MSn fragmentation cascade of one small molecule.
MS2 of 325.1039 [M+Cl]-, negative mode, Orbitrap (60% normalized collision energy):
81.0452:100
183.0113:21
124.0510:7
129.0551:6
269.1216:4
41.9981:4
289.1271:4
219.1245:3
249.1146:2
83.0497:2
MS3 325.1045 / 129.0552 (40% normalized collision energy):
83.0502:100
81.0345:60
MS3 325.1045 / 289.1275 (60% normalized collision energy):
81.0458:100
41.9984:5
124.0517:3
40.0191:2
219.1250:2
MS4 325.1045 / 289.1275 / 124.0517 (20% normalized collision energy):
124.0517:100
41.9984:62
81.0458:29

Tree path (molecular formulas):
C12H17ClF3N4O-, minus ClH gives C12H16F3N4O-, minus C7H10F3N gives C5H6N3O-
What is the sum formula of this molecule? C12H17F3N4O. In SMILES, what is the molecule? Cc1ncc(C(=O)NC2CCN(CC(F)(F)F)CC2)[nH]1.
